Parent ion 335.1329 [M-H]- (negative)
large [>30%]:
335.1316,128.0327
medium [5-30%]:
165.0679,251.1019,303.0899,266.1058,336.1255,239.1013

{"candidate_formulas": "C16H18F2N4O2 (+1.2 ppm), C13H22ClF5N2 (+3.0 ppm), C11H19ClF2N8 (+3.7 ppm), C14H24O9 (-5.5 ppm); 58 CHNOPSFCl formulas within 10 ppm", "formula": "C16H18F2N4O2", "precursor_ion": "C16H17F2N4O2-", "fragments": "251.1019 C13H13F2N2O-, 239.1013 C12H13F2N2O-, 165.0679 C8H9N2O2-, 128.0327 C6H4F2N-", "smiles": "Cc1noc(CN2CCCCC2C(=O)Nc2cc(F)cc(F)c2)n1", "name": "N-(3,5-difluorophenyl)-1-[(3-methyl-1,2,4-oxadiazol-5-yl)methyl]piperidine-2-carboxamide", "instrument": "Bruker timsTOF Pro 2", "collision_energy": "20/40/60 eV combined", "ccs": "190.2"}
